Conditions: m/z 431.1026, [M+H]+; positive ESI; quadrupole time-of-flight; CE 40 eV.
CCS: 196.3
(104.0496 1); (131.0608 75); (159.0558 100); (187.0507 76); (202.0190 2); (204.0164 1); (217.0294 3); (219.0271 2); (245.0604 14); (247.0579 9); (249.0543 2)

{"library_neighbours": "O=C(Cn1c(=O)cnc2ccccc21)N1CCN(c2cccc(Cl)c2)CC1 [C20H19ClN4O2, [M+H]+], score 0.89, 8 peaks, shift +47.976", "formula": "C21H20Cl2N4O2", "fragments": "245.0604 C11H15Cl2N2+; 159.0558 C9H7N2O+; 131.0608 C8H7N2+", "smiles": "O=C(Cn1c(=O)cnc2ccccc21)N1CCCN(c2ccc(Cl)c(Cl)c2)CC1"}
